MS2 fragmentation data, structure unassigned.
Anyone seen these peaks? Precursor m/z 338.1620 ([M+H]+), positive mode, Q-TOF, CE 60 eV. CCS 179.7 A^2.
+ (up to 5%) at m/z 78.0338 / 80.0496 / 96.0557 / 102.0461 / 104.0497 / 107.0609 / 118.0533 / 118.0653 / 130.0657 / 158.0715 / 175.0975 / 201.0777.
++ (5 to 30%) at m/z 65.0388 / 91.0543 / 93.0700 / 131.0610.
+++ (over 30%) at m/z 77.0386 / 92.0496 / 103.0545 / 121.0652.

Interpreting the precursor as [M+H]+ gives M = 338.1620 - 1.0073, i.e. 337.1547 Da.
37 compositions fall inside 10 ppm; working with C18H19N5O2 (+2.5 ppm; RDBE 12).
Identify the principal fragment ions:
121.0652 C8H9O+, loss of C10H11N5O
103.0545 C8H7+, loss of C10H13N5O2
93.0700 C7H9+, loss of C11H11N5O2
92.0496 C6H6N+, loss of C12H14N4O2
91.0543 C7H7+, loss of C11H13N5O2; benzyl/tropylium
77.0386 C6H5+, loss of C12H15N5O2; phenyl
65.0388 C5H5+, loss of C13H15N5O2
Annotated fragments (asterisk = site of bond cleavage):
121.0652 *CCc1ccccc1O
103.0545 *CCc1ccccc1*
93.0700 *Cc1ccccc1*
92.0496 *Cc1ccccn1
In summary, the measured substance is c1cccc(Cn2ccc(NC(=O)NCCc3ccccc3O)n2)n1, of composition C18H19N5O2.
